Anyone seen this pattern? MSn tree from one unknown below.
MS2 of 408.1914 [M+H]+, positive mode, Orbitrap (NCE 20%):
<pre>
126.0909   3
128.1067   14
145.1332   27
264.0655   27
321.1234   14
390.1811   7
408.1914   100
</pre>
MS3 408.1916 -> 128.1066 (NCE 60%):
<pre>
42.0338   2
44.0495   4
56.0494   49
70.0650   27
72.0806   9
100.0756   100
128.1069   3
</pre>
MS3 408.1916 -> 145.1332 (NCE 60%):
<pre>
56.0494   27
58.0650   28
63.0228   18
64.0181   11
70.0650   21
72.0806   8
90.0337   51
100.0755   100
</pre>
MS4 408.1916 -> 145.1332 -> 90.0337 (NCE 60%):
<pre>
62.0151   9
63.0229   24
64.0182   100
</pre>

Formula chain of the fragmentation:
C23H26N3O4+ -(C16H12N2O3)-> C7H14NO+
C23H26N3O4+ -(C16H9NO3)-> C7H17N2O+ -(CH13NO)-> C6H4N+
Q: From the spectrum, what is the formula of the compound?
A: C23H25N3O4
Q: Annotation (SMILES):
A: O=C(Nc1ccccc1C(=O)NCCCN1CCOCC1)c1cc2ccccc2o1
